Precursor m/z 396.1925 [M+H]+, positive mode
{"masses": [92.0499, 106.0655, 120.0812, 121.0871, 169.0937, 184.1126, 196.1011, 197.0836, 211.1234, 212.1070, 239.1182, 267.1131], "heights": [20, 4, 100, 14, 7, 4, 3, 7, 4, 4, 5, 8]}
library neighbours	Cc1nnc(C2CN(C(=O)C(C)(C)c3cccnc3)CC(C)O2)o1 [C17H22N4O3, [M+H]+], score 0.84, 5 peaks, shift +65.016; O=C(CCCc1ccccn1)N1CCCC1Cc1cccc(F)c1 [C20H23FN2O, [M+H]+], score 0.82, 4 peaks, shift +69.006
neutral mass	395.1845
formula	C22H25N3O4
smiles	CC(C)(C(=O)Nc1cccc(C(=O)N2CCCCC2C(=O)O)c1)c1cccnc1
instrument	Bruker timsTOF Pro 2
collision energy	60 eV
ccs	189.3
